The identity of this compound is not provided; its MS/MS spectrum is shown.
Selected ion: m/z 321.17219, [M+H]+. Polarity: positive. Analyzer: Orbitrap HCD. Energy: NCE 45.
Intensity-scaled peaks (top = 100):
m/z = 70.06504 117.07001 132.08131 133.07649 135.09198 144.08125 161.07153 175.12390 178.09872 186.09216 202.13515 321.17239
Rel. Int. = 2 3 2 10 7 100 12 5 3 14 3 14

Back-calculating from [M+H]+, 321.17219 - 1.0073 yields a neutral mass of 320.1649 Da.
Even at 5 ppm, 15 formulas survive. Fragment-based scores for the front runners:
C16H21FN4O2 +0.2 ppm, 100%
C17H25N2O2P -1.4 ppm, 100%
C19H20N4O +3.8 ppm, 100%
Result: C19H20N4O (+3.8 ppm, RDBE 12). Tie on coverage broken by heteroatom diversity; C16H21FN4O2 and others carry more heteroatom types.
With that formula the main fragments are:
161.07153 C9H9N2O+, loss of C10H12N2
144.08125 C10H10N+, loss of C9H11N3O
135.09198 C8H11N2+, loss of C11H10N2O
133.07649 C8H9N2+, loss of C11H12N2O
With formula C19H20N4O, the structure that explains the spectrum is O=C(NCCc1c[nH]c2ccccc12)c1ncnc2c1CCCC2.
